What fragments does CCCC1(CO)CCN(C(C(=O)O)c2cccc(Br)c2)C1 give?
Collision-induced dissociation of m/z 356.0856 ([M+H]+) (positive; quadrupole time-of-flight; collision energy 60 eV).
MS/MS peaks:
# mz|int
77.039|92
78.047|270
82.066|50
84.082|22
96.081|119
98.097|28
105.034|21
106.042|81
112.113|32
126.128|73
134.037|999
144.139|28
156.966|33
168.965|315
183.977|22
CCS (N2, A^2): 176.4
